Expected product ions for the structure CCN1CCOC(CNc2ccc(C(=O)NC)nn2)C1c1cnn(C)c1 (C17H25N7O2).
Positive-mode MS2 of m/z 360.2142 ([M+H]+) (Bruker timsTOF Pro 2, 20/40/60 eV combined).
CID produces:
MAJOR (> 30 %) at m/z 72.081 / 95.061 / 125.071 / 165.078 / 196.145 / 208.145 / 271.130 / 360.215.
MODERATE (5–30 %) at m/z 109.076 / 126.092 / 315.157.
MINOR (≤ 5 %) at m/z 70.065 / 79.029 / 98.060 / 119.061 / 137.071.
CCS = 188.5
